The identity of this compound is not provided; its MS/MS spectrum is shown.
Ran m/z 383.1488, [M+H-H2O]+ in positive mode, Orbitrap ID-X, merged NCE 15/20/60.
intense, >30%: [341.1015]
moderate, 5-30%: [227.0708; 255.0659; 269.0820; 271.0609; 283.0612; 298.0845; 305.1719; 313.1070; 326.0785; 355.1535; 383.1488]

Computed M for [M+H-H2O]+: 383.1488 + 17.0033 = 400.1521
Considering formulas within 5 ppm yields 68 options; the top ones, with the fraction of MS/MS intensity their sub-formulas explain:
C10H25ClN10O3S +0.1 ppm, 87%
C22H24O7 -0.3 ppm, 98%
C14H28N2O9S +1.3 ppm, 96%
C14H27F2N4O3PS +2.8 ppm, 91%
The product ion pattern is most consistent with C22H24O7 (mass error -0.3 ppm, RDBE 11).
What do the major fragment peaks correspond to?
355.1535 C21H23O5+, loss of carbon monoxide (CO)
341.1015 C19H17O6+, loss of C3H6
326.0785 C18H14O6+, loss of C4H9
313.1070 C18H17O5+, loss of C4H6O
298.0845 C17H14O5+, loss of C5H9O
283.0612 C16H11O5+, loss of C6H12O
269.0820 C16H13O4+, loss of C6H10O2
255.0659 C15H11O4+, loss of C7H12O2
227.0708 C14H11O3+, loss of C8H12O3
The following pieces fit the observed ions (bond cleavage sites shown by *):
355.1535 *c1cc2c(c(OC)c1*)C13C(=O)C(OC)=C(OC)C=C1CC(C)C3(C)C2O
313.1070 *C=C1CC(C)C2(C)C(O)c3cc4c(c(OC)c3C12C(*)=O)OCO4
Which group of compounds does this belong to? Phenylpropanoids and polyketides / Tannins
Spectrum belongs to Heteroclitin G (C22H24O7); structure given as COC1=C(OC)C(=O)C23C(=C1)CC(C)C2(C)C(O)c1cc2c(c(OC)c13)OCO2.
